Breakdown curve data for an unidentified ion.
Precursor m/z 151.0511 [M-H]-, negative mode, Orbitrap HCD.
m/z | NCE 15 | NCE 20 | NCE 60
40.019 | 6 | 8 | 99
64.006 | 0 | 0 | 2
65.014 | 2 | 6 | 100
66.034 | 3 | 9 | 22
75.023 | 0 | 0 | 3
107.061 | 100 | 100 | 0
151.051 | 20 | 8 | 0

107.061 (C6H7N2-) dominates at low energy and 65.014 (C3HN2-) at high energy.
FRAGMENTS: 107.061 C6H7N2-, 65.014 C3HN2-
FORMULA: C7H8N2O2
SMILES: O=C(O)c1cc(C2CC2)[nH]n1
NAME: 3-cyclopropyl-1H-pyrazole-5-carboxylic acid
